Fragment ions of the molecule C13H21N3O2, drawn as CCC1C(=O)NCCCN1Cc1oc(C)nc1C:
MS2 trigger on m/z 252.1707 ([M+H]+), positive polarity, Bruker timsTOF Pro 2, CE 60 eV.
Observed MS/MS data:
67.0553 (3)(C5H7+) 68.0505 (12)(C4H6N+) 70.0662 (27)(C4H8N+) 72.0812 (4)(C4H10N+) 77.0390 (3) 80.0501 (4)(C5H6N+) 82.0664 (7)(C5H8N+) 84.0816 (34)(C5H10N+) 93.0584 (3)(C6H7N+) 94.0662 (3)(C6H8N+) 95.0614 (4)(C5H7N2+) 97.0768 (7)(C5H9N2+) 98.0607 (100)(C5H8NO+) 98.0974 (24)(C6H12N+) 108.0823 (4)(C7H10N+) 109.0767 (4)(C6H9N2+) 110.0608 (64)(C6H8NO+) 123.0922 (3)(C7H11N2+) 125.1086 (4)(C7H13N2+) 139.0872 (3)(C7H11N2O+)
Collision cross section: 158.3
